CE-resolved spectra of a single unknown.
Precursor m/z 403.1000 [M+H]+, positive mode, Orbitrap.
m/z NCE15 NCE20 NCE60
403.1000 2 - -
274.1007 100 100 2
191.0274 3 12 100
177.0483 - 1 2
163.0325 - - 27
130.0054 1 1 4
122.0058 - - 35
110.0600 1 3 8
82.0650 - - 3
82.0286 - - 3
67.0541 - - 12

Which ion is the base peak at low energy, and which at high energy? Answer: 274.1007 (C14H16N3OS+) and 191.0274 (C9H7N2OS+), respectively.
Formula: C19H19ClN4O2S
Enter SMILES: Cn1nc(-c2cccs2)cc1C(=O)N1CCCC(Oc2ccncc2Cl)C1
